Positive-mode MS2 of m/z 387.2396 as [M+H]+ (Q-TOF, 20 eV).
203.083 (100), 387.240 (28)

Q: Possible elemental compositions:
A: C16H33F3N4OS (-1.0 ppm), C21H30N4O3 (+1.4 ppm), C17H34F3N2O2P (+3.4 ppm), C19H27FN8 (-5.0 ppm), C19H29F3N4O (+7.7 ppm); 50 CHNOPSFCl formulas within 10 ppm
Q: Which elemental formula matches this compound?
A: C21H30N4O3
Q: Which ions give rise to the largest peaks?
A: 203.083 C11H11N2O2+
Q: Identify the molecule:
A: 5-methyl-8-{4-[(oxan-4-yl)methyl]piperazine-1-carbonyl}-2,3,4,5-tetrahydro-1H-1,5-benzodiazepin-2-one
Q: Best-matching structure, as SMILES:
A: CN1CCC(=O)Nc2cc(C(=O)N3CCN(CC4CCOCC4)CC3)ccc21
